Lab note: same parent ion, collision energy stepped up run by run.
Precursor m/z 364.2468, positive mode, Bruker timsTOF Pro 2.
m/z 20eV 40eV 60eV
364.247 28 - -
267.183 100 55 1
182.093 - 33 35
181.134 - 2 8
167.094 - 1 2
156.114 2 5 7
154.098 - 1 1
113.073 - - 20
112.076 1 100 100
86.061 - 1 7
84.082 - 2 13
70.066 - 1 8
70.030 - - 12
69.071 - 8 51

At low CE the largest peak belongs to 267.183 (C13H23N4O2+); by high CE, 112.076 (C6H10NO+) is largest.
Adduct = [M+H]+
Fragments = 267.183 C13H23N4O2+, 182.093 C8H12N3O2+, 112.076 C6H10NO+, 84.082 C5H10N+, 70.030 C3H4NO+, 69.071 C5H9+
Formula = C17H29N7O2
Smiles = CCc1nncn1CCNC(=O)N1CCN(C(=O)N2CCCCC2)CC1
